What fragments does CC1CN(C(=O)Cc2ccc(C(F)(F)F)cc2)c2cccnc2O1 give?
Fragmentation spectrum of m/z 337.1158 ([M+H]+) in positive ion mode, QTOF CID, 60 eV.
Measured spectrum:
159.042 [49] (C8H6F3+);
151.087 [10];
133.076 [6] (C8H9N2+);
123.092 [6] (C7H11N2+);
110.048 [100] (C5H6N2O+);
109.045 [29] (C7H6F+);
106.065 [5] (C7H8N+);
95.037 [13] (C5H5NO+);
93.045 [5] (C5H5N2+);
82.052 [16] (C4H6N2+);
81.045 [11] (C4H5N2+);
78.034 [8] (C5H4N+)
